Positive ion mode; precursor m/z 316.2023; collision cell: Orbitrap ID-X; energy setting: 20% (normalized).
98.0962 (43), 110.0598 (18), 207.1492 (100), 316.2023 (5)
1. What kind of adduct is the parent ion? [M+H]+
2. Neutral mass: 315.1947
3. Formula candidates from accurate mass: C9H27FN7O2P (+0.7 ppm), C18H25N3O2 (+1.1 ppm), C8H23F2N9O2 (+2.4 ppm), C16H30NO3P (-4.1 ppm); 12 CHNOPSFCl formulas within 5 ppm
4. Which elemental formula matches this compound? C18H25N3O2
5. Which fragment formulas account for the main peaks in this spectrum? 207.1492 C12H19N2O+; 110.0598 C6H8NO+; 98.0962 C6H12N+
6. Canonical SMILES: Cc1cccnc1OCC1CCN(Cc2c(C)noc2C)CC1
